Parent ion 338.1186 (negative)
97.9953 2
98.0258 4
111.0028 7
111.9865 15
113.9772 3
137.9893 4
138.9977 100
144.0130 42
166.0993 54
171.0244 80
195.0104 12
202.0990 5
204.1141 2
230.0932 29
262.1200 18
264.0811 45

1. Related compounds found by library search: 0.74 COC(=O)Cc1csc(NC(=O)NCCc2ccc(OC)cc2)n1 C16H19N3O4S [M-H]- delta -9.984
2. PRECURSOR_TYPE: [M-H]-
3. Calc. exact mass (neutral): 339.1253
4. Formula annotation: C15H21N3O4S
5. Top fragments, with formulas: 264.0811 C12H14N3O2S-, 144.0130 C5H6NO2S-, 138.9977 C5H3N2OS-, 137.9893 C5H2N2OS-, 111.9865 C4H2NOS-, 111.0028 C4H3N2S-, 98.0258 C4H4NO2-
6. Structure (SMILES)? COC(=O)Cc1csc(NC(=O)C(NC(C)=O)C2CCCC2)n1
7. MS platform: Bruker timsTOF Pro 2
8. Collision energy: 40 eV
9. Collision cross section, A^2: 187.1
